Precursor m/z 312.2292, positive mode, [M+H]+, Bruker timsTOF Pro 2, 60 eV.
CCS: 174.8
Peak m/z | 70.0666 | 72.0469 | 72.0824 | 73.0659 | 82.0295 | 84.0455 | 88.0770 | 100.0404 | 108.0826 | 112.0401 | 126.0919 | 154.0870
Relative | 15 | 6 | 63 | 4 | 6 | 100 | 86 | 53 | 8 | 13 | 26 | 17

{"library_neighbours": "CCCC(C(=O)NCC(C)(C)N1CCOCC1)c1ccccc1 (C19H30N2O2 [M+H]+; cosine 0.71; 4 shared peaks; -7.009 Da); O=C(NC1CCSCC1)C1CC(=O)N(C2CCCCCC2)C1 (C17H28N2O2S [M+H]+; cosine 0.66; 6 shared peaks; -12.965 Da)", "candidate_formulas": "C9H29N9OS (+1.1 ppm), C16H29N3O3 (+3.3 ppm), C21H29NO (-9.6 ppm); 12 CHNOPSFCl formulas within 10 ppm", "formula": "C16H29N3O3", "precursor_ion": "C16H30N3O3+", "fragments": "88.0770 C4H10NO+; 84.0455 C4H6NO+; 72.0824 C4H10N+", "groups": "amide, lactam, tertiary amine, morpholine", "smiles": "CC(C)N1CC(C(=O)NCC(C)(C)N2CCOCC2)CC1=O"}
